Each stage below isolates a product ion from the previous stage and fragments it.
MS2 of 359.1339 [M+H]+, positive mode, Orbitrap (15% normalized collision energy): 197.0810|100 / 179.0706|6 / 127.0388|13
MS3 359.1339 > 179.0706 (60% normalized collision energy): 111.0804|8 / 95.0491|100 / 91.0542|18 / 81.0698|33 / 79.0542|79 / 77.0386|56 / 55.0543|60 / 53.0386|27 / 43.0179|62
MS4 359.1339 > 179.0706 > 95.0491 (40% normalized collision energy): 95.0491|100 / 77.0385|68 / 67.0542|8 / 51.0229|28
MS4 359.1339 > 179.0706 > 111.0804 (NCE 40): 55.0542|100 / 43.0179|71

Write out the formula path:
C16H23O9+ -(C6H12O6)-> C10H11O3+ -(C4H4O2)-> C6H7O+
C16H23O9+ -(C6H12O6)-> C10H11O3+ -(C3O2)-> C7H11O+
Formula	C16H22O9
Smiles	C12=COC(OC3OC(CO)C(O)C(O)C3O)C(C=C)C1CCOC2=O
Name	Sweroside
